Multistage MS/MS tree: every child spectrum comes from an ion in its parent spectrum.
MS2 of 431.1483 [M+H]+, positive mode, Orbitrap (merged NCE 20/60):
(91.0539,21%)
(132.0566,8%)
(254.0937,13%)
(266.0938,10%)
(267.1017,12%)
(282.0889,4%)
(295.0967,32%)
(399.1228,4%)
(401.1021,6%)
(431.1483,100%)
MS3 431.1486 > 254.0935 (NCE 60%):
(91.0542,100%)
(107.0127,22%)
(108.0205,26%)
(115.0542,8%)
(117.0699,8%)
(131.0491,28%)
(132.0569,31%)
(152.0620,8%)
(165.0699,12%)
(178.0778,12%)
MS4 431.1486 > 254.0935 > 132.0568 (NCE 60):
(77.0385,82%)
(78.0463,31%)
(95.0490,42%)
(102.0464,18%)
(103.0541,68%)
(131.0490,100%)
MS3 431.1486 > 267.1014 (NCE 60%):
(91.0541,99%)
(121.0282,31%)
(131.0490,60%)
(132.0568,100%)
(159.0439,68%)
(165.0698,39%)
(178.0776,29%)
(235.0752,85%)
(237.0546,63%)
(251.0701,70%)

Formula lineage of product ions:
C26H23O6+ -(C10H9O3)-> C16H14O3+ -(C7H6O2)-> C9H8O+
C26H23O6+ -(C9H8O3)-> C17H15O3+
formula: C26H22O6
smiles: c12cc(OCC(=O)OCc3ccccc3)ccc1c(=O)c(-c1ccccc1OC)c(C)o2
